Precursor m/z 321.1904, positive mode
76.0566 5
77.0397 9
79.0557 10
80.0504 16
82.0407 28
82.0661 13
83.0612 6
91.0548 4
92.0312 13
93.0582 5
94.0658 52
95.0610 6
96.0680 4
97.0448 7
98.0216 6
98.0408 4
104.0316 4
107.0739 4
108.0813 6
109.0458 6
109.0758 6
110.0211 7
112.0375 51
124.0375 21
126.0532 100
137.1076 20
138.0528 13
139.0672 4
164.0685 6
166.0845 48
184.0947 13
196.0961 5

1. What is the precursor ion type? [M+H]+
2. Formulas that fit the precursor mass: C14H23F3N4O (+2.3 ppm), C12H28N6S2 (+4.5 ppm), C16H24N4O3 (-5.4 ppm); 20 CHNOPSFCl formulas within 10 ppm
3. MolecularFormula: C14H23F3N4O
4. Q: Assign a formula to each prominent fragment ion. 184.0947 C7H13F3NO+; 166.0845 C7H11F3N+; 138.0528 C5H7F3N+; 126.0532 C4H7F3N+; 124.0375 C4H5F3N+; 112.0375 C3H5F3N+; 92.0312 C3H4F2N+; 82.0661 C5H8N+
5. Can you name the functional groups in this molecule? alcohol; tertiary amine; piperidine; trifluoromethyl
6. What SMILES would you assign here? CC(C)(C)n1cc(CN2CCCC(CO)C2C(F)(F)F)nn1
7. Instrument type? Bruker timsTOF Pro 2
8. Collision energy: 60 eV
9. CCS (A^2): 171.5
